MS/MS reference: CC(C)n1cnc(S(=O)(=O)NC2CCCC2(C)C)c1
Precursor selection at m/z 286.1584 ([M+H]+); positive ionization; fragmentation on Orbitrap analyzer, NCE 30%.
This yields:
|m/z (Th)|Abundance|Ion|
|---:|---:|---:|
|55.0540|291|C4H7+|
|69.0696|33|C5H9+|
|97.1009|366|C7H13+|
|148.0174|150|C3H6N3O2S+|
|190.0645|1000|C6H12N3O2S+|
|191.0486|719||
|286.1592|23|C13H24N3O2S+|
